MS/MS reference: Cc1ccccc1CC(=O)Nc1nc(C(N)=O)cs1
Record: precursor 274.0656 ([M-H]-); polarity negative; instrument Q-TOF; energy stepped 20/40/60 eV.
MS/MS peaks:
99.002 : 25, 105.071 : 3, 131.050 : 5,
142.008 : 27, 173.072 : 15, 231.060 : 49,
274.066 : 100
